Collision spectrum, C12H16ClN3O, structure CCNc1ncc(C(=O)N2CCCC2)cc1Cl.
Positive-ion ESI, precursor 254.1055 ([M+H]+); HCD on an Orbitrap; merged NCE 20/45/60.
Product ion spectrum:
44.049, 3 | 55.054, 5 | 70.029, 7
70.065, 11 | 87.995, 7 | 99.995, 2
111.995, 7 | 116.026, 6 | 127.006, 6
129.021, 2 | 130.005, 3 | 139.990, 4
145.016, 2 | 155.001, 17 | 157.016, 31
183.032, 17 | 185.048, 18 | 226.075, 5
254.106, 100
